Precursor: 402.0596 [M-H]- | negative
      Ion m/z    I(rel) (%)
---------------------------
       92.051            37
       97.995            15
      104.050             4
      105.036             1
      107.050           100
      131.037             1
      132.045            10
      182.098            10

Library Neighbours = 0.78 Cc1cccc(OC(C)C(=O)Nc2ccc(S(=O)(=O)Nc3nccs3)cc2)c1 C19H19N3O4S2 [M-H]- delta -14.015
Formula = C18H17N3O4S2
Smiles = Cc1ccc(OCC(=O)Nc2ccc(S(=O)(=O)Nc3nccs3)cc2)cc1
Instrument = Bruker timsTOF Pro 2
Collision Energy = 60 eV
Ccs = 198.8
